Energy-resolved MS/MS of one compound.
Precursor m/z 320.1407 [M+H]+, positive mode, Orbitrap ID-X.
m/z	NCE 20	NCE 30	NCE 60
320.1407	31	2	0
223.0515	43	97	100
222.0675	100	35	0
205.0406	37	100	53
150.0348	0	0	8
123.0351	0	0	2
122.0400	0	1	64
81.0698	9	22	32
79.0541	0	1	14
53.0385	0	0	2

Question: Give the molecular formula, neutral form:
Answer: C16H18FN3O3
Question: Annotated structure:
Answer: C1(O)CCC(NC(=O)c2nn(-c3ccccc3F)cc2O)CC1
